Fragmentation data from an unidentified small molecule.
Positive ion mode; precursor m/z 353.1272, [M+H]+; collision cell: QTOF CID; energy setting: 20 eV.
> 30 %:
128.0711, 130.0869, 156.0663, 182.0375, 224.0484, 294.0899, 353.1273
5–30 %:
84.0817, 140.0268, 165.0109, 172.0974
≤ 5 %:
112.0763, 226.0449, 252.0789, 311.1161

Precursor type [M+H]+; M(neutral) = 353.1272 - 1.0073 = 352.1199 Da.
Entry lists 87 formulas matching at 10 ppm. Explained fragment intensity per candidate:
C10H21ClN8O2S +0.7 ppm, 93%
C12H18F2N4O6 +1.4 ppm, 99%
C17H21ClN2O4 +2.7 ppm, 100%
C16H21N2O5P +3.2 ppm, 100%
C14H23F2N2O2PS +3.8 ppm, 100%
Both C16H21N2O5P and C17H21ClN2O4 rationalize the MS/MS pattern to the same extent, and the correct formula is C17H21ClN2O4 (+2.7 ppm, RDBE 8).
Taking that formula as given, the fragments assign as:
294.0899 C15H17ClNO3+, loss of C2H5NO
224.0484 C11H11ClNO2+, loss of C6H11NO2
182.0375 C9H9ClNO+, loss of C8H13NO3
156.0663 C7H10NO3+, loss of C10H12ClNO
130.0869 C6H12NO2+, loss of C11H10ClNO2
Candidate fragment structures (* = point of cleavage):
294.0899 *C(CC(=O)N1CCC(C)(C(=O)O)C1)c1ccc(Cl)cc1
224.0484 *C(=O)CC(NC(C)=O)c1ccc(Cl)cc1
182.0375 *C(NC(C)=O)c1ccc(Cl)cc1
156.0663 *C(=O)N1CCC(C)(C(=O)O)C1
Thus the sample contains 1-[3-(4-chlorophenyl)-3-acetamidopropanoyl]-3-methylpyrrolidine-3-carboxylic acid (C17H21ClN2O4), drawn as CC(=O)NC(CC(=O)N1CCC(C)(C(=O)O)C1)c1ccc(Cl)cc1.
Why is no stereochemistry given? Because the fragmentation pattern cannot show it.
